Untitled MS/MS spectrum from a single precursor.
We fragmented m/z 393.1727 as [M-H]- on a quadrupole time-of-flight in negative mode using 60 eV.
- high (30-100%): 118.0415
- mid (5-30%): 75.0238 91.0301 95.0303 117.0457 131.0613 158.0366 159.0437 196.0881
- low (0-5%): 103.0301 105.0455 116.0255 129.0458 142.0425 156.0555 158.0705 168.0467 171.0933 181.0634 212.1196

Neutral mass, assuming [M-H]-: 393.1727 + 1.0073 = 394.1800 Da.
Taking C22H23FN4O2 from the 96 candidates at 10 ppm (-1.3 ppm error, RDBE 13).
Peak-by-peak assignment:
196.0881 C12H10N3-, loss of C10H12FNO2
158.0366 C8H4N3O-, loss of C14H18FNO
118.0415 C6H4N3-, loss of C16H18FNO2
95.0303 C6H4F-, loss of C16H18N4O2
91.0301 C5H3N2-, loss of C17H19FN2O2
Suggested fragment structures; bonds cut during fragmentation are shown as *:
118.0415 *Nc1ccc(C#N)cn1
95.0303 *c1ccccc1F
91.0301 *Nc1ccc(*)cn1
Structure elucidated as c1ccc(F)c(C(=O)N2CCC(C3OCCC3Nc3ccc(C#N)cn3)CC2)c1; its formula is C22H23FN4O2.
